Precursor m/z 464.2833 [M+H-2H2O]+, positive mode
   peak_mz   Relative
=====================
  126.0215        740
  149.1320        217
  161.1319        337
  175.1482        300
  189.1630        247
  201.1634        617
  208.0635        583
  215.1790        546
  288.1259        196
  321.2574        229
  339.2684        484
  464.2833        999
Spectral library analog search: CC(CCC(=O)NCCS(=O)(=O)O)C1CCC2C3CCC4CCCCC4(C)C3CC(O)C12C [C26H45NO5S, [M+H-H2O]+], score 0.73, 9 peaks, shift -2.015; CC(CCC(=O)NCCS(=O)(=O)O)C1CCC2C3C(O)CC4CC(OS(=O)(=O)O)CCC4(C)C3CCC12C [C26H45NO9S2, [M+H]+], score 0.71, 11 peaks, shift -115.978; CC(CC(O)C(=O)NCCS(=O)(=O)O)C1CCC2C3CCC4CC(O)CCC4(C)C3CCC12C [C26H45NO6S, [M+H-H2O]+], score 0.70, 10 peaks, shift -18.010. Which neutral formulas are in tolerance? C22H42ClN9S (-0.2 ppm), C24H39F2N5O4 (+0.3 ppm), C25H43FN3O4P (-0.7 ppm), C26H45NO6S (+0.8 ppm), C21H47Cl2N7S (-3.8 ppm); 51 CHNOPSFCl formulas within 5 ppm. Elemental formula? C26H45NO6S. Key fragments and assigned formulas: 208.0635 C7H14NO4S+; 201.1634 C15H21+; 126.0215 C2H8NO3S+. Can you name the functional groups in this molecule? amide, alcohol, sulfonic acid, steroid-type tetracycle. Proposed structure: CC(CCC(=O)NCCS(=O)(=O)O)C1CCC2C3C(O)CC4CC(O)CCC4(C)C3CCC12C. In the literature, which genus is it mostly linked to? Homo. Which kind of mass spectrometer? Orbitrap ID-X. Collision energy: 20% (normalized).
